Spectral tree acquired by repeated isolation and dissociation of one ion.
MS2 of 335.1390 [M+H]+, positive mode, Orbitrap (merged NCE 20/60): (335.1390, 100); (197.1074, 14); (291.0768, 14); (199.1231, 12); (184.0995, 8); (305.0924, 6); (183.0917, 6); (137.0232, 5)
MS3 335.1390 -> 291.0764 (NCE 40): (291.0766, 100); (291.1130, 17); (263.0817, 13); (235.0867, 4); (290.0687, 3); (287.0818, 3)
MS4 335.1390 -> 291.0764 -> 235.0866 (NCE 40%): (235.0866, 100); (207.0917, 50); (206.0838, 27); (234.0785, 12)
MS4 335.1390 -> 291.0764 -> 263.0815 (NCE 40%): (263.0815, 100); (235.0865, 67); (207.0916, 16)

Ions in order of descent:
C20H19N2O3+ -(C3H8)-> C17H11N2O3+ -(C2O2)-> C15H11N2O+
C20H19N2O3+ -(C3H8)-> C17H11N2O3+ -(CO)-> C16H11N2O2+
formula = C20H18N2O3
smiles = CC(C)c1oc2cc(O)ccc2c(=O)c1-c1nc2ccccc2n1C
